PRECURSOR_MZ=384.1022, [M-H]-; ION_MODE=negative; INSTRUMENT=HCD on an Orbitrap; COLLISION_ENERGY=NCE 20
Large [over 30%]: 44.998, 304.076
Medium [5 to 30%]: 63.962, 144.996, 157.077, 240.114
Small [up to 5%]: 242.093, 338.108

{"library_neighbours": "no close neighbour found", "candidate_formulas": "C19H19N3O4S (-0.4 ppm), C17H21FNO6P (+1.1 ppm), C19H25ClFNS2 (-1.6 ppm), C15H22ClF2NO6 (-2.3 ppm), C25H14F3N (+4.3 ppm); 71 CHNOPSFCl formulas within 5 ppm", "formula": "C19H19N3O4S", "fragments": "304.076 C14H14N3O3S-; 240.114 C14H14N3O-; 157.077 C10H9N2-; 144.996 C5H5O3S-; 63.962 O2S-", "smiles": "Cn1nc(-c2ccccc2)cc1C(=O)N1CC(S(=O)(=O)Cc2ccco2)C1"}
